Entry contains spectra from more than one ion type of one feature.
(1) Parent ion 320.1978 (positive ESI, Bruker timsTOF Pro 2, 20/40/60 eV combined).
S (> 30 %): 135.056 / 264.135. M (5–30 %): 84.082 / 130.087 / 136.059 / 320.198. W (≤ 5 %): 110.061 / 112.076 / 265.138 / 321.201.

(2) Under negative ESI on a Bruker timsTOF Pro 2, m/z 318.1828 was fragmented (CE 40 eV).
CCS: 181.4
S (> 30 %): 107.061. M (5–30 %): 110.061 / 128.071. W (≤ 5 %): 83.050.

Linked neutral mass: 319.1905 from 320.1978 as [M+H]+, 319.1901 from 318.1828 as [M-H]-
Formula	C17H25N3O3
Fragments	from the [M+H]+ precursor, 264.135 C13H18N3O3+; 135.056 C7H7N2O+; 130.087 C6H12NO2+; 112.076 C6H10NO+; 84.082 C5H10N+
Smiles	Cc1cnccc1NC(=O)N1CCCC(C(=O)OC(C)(C)C)C1
Name	tert-butyl 1-[(3-methylpyridin-4-yl)carbamoyl]piperidine-3-carboxylate
